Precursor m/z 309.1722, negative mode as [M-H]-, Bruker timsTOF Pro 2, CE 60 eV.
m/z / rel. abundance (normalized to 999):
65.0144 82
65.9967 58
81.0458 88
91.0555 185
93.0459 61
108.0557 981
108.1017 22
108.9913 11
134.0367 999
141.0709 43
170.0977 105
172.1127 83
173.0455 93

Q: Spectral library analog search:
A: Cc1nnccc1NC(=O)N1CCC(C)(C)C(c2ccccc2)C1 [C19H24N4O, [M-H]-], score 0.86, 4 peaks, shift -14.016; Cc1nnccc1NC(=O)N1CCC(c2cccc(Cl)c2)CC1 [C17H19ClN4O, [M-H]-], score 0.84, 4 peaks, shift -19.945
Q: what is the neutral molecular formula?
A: C18H22N4O
Q: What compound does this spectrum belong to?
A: 4-(2-methylphenyl)-N-(3-methylpyridazin-4-yl)piperidine-1-carboxamide
Q: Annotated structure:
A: Cc1ccccc1C1CCN(C(=O)Nc2ccnnc2C)CC1
